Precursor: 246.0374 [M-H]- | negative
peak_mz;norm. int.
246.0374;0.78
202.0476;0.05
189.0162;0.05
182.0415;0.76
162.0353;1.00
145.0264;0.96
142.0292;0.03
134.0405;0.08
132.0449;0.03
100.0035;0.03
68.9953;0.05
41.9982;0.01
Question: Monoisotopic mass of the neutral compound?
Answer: 247.0456
Question: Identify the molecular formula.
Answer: C10H8F3NO3
Question: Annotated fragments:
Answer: 202.0476 C9H7F3NO-; 182.0415 C9H6F2NO-; 162.0353 C9H5FNO-; 145.0264 C7H4F3-; 142.0292 C9H4NO-; 68.9953 CF3-
Question: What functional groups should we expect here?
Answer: carboxylic acid, amide, benzene ring, trifluoromethyl
Question: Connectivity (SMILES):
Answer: O=C(O)CNC(=O)c1ccccc1C(F)(F)F
Question: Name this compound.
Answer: 2-{[2-(trifluoromethyl)phenyl]formamido}acetic acid
Question: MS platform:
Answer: Orbitrap ID-X
Question: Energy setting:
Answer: 20% (normalized)
